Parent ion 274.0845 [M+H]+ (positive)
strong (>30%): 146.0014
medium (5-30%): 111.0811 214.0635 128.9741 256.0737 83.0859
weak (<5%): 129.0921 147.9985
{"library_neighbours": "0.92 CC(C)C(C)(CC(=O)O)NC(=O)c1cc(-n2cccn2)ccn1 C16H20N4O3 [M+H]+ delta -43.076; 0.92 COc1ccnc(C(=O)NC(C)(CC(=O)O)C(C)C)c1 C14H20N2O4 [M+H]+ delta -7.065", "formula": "C12H16ClNO4", "fragments": "256.0737 C12H15ClNO3+; 214.0635 C10H13ClNO2+; 146.0014 C5H5ClNO2+; 128.9741 C5H2ClO2+; 111.0811 C7H11O+; 83.0859 C6H11+", "groups": "carboxylic acid, amide, furan, aryl chloride", "smiles": "CCC(CC)(CC(=O)O)NC(=O)c1ccc(Cl)o1", "instrument": "Bruker timsTOF Pro 2", "collision_energy": "20 eV", "ccs": "157.4"}
